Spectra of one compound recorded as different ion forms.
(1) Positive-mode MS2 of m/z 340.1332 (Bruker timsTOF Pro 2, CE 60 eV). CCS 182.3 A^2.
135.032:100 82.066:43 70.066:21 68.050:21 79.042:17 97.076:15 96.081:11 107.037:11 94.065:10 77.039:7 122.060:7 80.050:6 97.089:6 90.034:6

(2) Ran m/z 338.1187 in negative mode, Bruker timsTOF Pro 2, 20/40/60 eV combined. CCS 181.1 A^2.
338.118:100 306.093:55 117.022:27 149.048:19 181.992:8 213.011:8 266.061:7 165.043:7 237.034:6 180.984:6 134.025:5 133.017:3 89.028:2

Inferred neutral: 339.1259 from 340.1332 as [M+H]+, 339.1260 from 338.1187 as [M-H]-
{"formula": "C15H21N3O4S", "fragments": "from the [M-H]- precursor, 306.093 C14H16N3O3S-, 266.061 C11H12N3O3S-, 181.992 C7H4NO3S-, 149.048 C8H7NO2-, 117.022 C7H3NO-", "name": "methyl N-{4-[cyclopropyl(pyrrolidin-3-yl)sulfamoyl]phenyl}carbamate", "smiles": "COC(=O)Nc1ccc(S(=O)(=O)N(C2CC2)C2CCNC2)cc1"}
